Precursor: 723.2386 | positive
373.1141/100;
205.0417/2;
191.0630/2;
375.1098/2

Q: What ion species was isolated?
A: [2M+Na]+
Q: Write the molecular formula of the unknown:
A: C16H22N4OS2
Q: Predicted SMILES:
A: CCc1nc(CCNC(=O)N2CCC(c3nccs3)CC2)cs1
Q: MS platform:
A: Bruker timsTOF Pro 2
Q: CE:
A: 40 eV
Q: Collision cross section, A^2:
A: 260.7
